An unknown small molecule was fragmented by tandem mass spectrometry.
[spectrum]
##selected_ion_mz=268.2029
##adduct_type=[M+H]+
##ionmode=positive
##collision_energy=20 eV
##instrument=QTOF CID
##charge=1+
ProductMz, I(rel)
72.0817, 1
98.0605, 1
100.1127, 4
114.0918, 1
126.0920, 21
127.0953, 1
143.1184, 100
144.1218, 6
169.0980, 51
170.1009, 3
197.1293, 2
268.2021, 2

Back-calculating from [M+H]+, 268.2029 - 1.0073 yields a neutral mass of 267.1956 Da.
Accurate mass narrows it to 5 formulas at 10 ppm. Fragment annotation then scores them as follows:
C11H26FN3O3 -0.7 ppm, 3%
C7H25N9S +1.0 ppm, 83%
C14H25N3O2 +3.5 ppm, 95%
C9H26ClN7 +6.7 ppm, 31%
C7H22FN9O +9.3 ppm, 57%
Under C14H25N3O2, m/z 126.0920 reads as C7H12NO+; under C7H25N9S it has no valid formula.
Note: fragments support C14H25N3O2 best. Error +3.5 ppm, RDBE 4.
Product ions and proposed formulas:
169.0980 C8H13N2O2+, loss of C6H13N
143.1184 C7H15N2O+, loss of C7H11NO
126.0920 C7H12NO+, loss of C7H14N2O
100.1127 C6H14N+, loss of C8H12N2O2
Cleavage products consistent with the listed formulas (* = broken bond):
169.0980 *C(=O)NCCC(=O)N1CCCC1
100.1127 *NC1CCCCC1
Correct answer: O=C(NCCC(=O)N1CCCC1)NC1CCCCC1 with formula C14H25N3O2
